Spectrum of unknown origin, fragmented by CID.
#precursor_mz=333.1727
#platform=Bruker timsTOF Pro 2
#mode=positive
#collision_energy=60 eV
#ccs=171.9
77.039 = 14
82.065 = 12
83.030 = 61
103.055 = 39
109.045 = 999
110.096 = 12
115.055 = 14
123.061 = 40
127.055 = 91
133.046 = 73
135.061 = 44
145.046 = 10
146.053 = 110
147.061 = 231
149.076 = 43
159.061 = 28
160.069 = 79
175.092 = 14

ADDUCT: [M+H]+
NEUTRAL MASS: 332.1649
PRECURSOR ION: C17H22FN4O2+
FRAGMENTS: 160.069 C11H9F+; 147.061 C10H8F+; 146.053 C10H7F+; 127.055 C10H7+; 109.045 C7H6F+
DIAGNOSTIC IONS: 109.045 = fluorobenzyl
FORMULA: C17H21FN4O2
RDBE: 9
GROUPS: amide, alcohol, benzene ring, pyrrolidine, aryl fluoride
NAME: 1-{3-[(4-fluorophenyl)methyl]-3-(hydroxymethyl)pyrrolidin-1-yl}-3-(1H-1,2,4-triazol-1-yl)propan-1-one
SMILES: c1ncnn1CCC(=O)N1CCC(CO)(Cc2ccc(F)cc2)C1
